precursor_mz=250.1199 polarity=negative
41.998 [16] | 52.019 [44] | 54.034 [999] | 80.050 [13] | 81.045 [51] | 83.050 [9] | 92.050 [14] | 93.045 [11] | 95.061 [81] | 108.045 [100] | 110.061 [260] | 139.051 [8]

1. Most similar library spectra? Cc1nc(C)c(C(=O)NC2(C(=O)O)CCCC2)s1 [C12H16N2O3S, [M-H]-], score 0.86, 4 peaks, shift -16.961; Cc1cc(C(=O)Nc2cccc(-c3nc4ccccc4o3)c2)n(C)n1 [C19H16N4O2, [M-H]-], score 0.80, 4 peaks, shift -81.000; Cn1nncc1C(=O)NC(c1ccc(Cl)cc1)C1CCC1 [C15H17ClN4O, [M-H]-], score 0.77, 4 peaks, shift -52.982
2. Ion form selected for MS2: [M-H]-
3. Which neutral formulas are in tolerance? C12H17N3O3 (+0.7 ppm), C10H19F2N3S (+1.6 ppm), C9H18FN3O4 (-3.8 ppm); 4 CHNOPSFCl formulas within 5 ppm
4. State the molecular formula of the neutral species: C12H17N3O3
5. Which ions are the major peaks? 110.061 C6H8NO-, 108.045 C6H6NO-, 54.034 C3H4N-
6. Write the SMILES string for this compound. Cc1cc(C(=O)N2CCCCC2C(=O)O)n(C)n1
7. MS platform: Orbitrap ID-X
8. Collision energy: NCE 60
